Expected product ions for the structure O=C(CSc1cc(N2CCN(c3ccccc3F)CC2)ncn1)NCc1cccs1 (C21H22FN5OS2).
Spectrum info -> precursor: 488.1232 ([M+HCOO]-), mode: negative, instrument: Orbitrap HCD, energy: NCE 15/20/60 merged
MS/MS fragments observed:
{[44.998, 88]; [72.975, 4] [C2HOS-]; [82.995, 23]; [110.041, 6] [C6H5FN-]; [124.009, 12]; [139.033, 11]; [166.043, 40]; [273.114, 5]; [283.102, 3] [C15H15N4S-]; [289.092, 11] [C14H14FN4S-]; [303.107, 37] [C15H16FN4S-]; [368.132, 4]; [408.129, 4]; [442.118, 100] [C21H21FN5OS2-]}
